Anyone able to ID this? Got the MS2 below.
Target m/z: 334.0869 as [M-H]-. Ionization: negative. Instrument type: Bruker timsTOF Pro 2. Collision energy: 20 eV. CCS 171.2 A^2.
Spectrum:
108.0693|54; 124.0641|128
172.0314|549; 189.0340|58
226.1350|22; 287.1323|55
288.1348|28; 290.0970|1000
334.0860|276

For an [M-H]- ion, the uncharged species has mass 334.0869 + 1.0073 = 335.0942 Da.
Of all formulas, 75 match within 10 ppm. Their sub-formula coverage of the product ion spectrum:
C13H11F2N7O2 -0.2 ppm, 94%
C15H17N3O4S +0.6 ppm, 96%
C8H23ClN5O3PS -1.8 ppm, 96%
Peak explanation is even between C15H17N3O4S and C8H23ClN5O3PS. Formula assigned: C15H17N3O4S (+0.6 ppm, RDBE 9).
Assign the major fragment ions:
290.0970 C14H16N3O2S-, loss of carbon dioxide (CO2)
172.0314 C6H8N2O2S-, loss of C9H8NO2
108.0693 C6H8N2-, loss of C9H8NO4S
Candidate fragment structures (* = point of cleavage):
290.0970 *c1cccc2c1N(S(=O)(=O)c1c[nH]c(C(C)C)n1)CC2
172.0314 *S(=O)(=O)c1c[nH]c(C(C)C)n1
108.0693 *c1c[nH]c(C(C)C)n1
All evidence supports C15H17N3O4S with the connectivity C1CN(S(=O)(=O)c2c[nH]c(C(C)C)n2)c2c1cccc2C(=O)O.
